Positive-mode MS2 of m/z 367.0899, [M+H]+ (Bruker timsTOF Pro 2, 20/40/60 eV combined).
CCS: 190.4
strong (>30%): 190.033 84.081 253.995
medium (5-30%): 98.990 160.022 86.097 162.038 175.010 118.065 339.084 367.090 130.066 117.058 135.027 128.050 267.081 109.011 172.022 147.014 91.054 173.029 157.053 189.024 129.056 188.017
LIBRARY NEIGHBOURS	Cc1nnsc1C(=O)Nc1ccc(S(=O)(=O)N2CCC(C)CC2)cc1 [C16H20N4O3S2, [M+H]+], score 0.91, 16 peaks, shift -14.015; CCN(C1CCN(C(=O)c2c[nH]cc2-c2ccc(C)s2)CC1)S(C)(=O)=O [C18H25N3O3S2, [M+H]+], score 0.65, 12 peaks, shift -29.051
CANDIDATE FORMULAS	C23H14N2OS (-0.2 ppm), C15H18N4O3S2 (+1.6 ppm), C24H15O2P (+4.5 ppm), C28H11F (-5.1 ppm), C12H19ClF4N2O2S (+9.4 ppm); 152 CHNOPSFCl formulas within 10 ppm
FORMULA	C15H18N4O3S2
FRAGMENTS	190.033 C10H8NOS+; 86.097 C5H12N+; 84.081 C5H10N+
DIAGNOSTIC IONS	84.081 = tetrahydropyridinium (piperidine type)
RDBE	9
SMILES	Cc1nnsc1C(=O)Nc1ccc(S(=O)(=O)N2CCCCC2)cc1
